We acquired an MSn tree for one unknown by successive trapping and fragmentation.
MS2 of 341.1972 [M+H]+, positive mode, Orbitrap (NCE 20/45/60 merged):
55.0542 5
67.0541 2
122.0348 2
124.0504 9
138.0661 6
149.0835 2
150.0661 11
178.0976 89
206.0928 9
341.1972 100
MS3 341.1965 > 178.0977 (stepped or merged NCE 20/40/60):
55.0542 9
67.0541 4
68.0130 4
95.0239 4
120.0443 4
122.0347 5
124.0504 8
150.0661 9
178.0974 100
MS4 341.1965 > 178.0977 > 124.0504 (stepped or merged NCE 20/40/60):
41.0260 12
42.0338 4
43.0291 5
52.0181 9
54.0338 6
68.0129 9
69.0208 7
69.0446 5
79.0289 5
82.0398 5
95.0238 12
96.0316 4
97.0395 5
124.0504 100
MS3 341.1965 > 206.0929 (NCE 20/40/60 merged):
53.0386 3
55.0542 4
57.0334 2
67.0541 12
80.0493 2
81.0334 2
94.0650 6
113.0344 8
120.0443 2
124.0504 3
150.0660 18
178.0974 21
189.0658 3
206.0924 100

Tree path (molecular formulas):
C19H25N4O2+ -(C10H13NO)-> C9H12N3O+ -(C4H6)-> C5H6N3O+
C19H25N4O2+ -(C9H13N)-> C10H12N3O2+
Composition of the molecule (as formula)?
C19H24N4O2
In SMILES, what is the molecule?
CC(C)c1cccc(NC(=O)C2CCCN(c3cn[nH]c(=O)c3)C2)c1
What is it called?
1-(6-OXO-1,6-DIHYDROPYRIDAZIN-4-YL)-N-[3-(PROPAN-2-YL)PHENYL]PIPERIDINE-3-CARBOXAMIDE
